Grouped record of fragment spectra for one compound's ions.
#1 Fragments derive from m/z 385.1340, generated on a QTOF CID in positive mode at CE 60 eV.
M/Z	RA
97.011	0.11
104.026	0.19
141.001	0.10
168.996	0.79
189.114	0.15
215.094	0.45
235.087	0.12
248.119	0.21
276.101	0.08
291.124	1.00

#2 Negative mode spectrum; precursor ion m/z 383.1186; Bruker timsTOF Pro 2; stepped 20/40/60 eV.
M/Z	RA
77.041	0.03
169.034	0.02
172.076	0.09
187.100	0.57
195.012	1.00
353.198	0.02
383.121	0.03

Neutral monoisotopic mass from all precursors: 384.1267 from 385.1340 as [M+H]+, 384.1259 from 383.1186 as [M-H]-.
Q: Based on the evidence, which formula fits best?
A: C19H20N4O3S
Q: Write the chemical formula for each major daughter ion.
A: from the [M-H]- precursor, 195.012 C9H7O3S-, 187.100 C10H11N4-
Q: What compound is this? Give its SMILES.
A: CCS(=O)(=O)c1ccccc1C(=O)Nc1cccc(-c2nnc(C)n2C)c1
